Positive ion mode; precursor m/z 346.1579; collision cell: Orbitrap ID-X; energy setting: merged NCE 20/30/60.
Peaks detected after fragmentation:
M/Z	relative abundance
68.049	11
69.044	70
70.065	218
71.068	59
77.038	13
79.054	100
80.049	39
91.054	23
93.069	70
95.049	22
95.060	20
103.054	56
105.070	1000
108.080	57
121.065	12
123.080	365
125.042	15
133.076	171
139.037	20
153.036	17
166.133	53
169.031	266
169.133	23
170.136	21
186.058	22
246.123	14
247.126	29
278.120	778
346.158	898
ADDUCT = [M+H]+
NEUTRAL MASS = 345.1511
PRECURSOR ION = C18H24N3O2S+
FRAGMENTS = 278.120 C15H20NO2S+; 169.031 C8H9O2S+; 133.076 C8H9N2+; 105.070 C8H9+; 93.069 C7H9+; 79.054 C6H7+; 70.065 C4H8N+; 69.044 C3H5N2+
FORMULA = C18H23N3O2S
SMILES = c1cc(C)cc(C)c1S(=O)(=O)N1C2CCC1CC(n1ccnc1)C2
